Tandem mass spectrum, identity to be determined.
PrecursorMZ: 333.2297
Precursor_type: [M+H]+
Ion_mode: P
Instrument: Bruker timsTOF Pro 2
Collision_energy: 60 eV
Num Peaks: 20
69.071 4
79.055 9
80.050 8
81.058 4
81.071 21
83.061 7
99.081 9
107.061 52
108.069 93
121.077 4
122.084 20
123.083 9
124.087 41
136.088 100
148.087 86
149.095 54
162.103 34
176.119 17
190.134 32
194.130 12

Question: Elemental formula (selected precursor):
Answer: C18H29N4O2+
Question: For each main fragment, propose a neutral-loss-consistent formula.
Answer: 149.095 C10H13O+, 148.087 C8H10N3+, 136.088 C7H10N3+, 108.069 C6H8N2+, 107.061 C6H7N2+
Question: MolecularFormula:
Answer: C18H28N4O2
Question: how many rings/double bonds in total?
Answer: 7
Question: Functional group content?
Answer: amide, aniline nitrogen, pyrrolidine, pyrimidine
Question: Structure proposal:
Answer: c1(C)cc(N2CCCC2CNC(=O)C2(C)CCOCC2)nc(C)n1
Question: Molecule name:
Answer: N-{[1-(2,6-dimethylpyrimidin-4-yl)pyrrolidin-2-yl]methyl}-4-methyloxane-4-carboxamide
